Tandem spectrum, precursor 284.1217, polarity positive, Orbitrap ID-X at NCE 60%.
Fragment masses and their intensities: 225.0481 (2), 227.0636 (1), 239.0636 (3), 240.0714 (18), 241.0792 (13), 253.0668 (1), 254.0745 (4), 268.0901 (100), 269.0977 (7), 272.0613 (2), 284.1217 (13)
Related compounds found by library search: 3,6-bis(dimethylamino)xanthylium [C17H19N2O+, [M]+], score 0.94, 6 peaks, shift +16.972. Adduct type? [M]+. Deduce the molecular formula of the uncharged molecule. C16H18N3S+. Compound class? Benzothiazines. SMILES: CN(C)c1ccc2nc3ccc(=[N+](C)C)cc-3sc2c1.
